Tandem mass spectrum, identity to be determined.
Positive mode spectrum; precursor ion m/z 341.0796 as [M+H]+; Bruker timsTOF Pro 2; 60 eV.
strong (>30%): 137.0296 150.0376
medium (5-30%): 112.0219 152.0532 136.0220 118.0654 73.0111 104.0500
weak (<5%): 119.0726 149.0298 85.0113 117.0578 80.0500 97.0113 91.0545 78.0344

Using [M+H]+, the arithmetic 341.0796 - 1.0073 gives 340.0723 Da for M.
Of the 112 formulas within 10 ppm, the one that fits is C15H17FN2O2S2 (+2.3 ppm, RDBE 8).
Assigned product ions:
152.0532 C8H10NS+, loss of C7H8FNO2S
150.0376 C8H8NS+, loss of C7H10FNO2S
137.0296 C7H7NS+, loss of C8H11FNO2S
136.0220 C7H6NS+, loss of C8H12FNO2S
112.0219 C5H6NS+, loss of C10H12FNO2S
Parts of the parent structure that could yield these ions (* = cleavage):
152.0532 *C(c1ncc(C)s1)C1CC1
150.0376 *C(c1ncc(C)s1)C1CC1
137.0296 *c1cnc(C(*)C2CC2)s1
136.0220 *c1cnc(C(*)C2CC2)s1
Matched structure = N-[cyclopropyl(5-methyl-1,3-thiazol-2-yl)methyl]-2-fluoro-6-methylbenzene-1-sulfonamide, C15H17FN2O2S2, c1cc(C)c(S(=O)(=O)NC(c2ncc(C)s2)C2CC2)c(F)c1
